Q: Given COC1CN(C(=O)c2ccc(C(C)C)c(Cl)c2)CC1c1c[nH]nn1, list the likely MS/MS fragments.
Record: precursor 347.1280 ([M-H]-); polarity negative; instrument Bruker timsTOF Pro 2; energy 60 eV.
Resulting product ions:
(94.040 42) C4H4N3-;(94.042 56);(95.049 30);(104.037 18) C6H4N2-;(105.046 74) C6H5N2-;(106.029 16) C6H4NO-;(107.058 18);(118.043 42);(123.044 100);(138.066 17);(170.059 20);(208.077 32)
Collision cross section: 193.3
